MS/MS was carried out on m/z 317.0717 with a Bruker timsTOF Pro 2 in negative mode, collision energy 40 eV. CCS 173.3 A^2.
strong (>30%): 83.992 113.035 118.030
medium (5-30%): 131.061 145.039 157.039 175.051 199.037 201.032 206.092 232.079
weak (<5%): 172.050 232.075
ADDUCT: [M-H]-
NEUTRAL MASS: 318.0787
PRECURSOR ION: C14H13N4O3S-
FRAGMENTS: 206.092 C10H12N3O2-, 175.051 C9H7N2O2-, 172.050 C9H6N3O-, 131.061 C8H7N2-, 118.030 C7H4NO-, 113.035 C4H5N2O2-, 83.992 C3H2NS-
FORMULA: C14H14N4O3S
RDBE: 10
GROUPS: amide; benzene ring; thiazole
SMILES: CNC(=O)CNC(=O)c1cccc(NC(=O)c2cscn2)c1
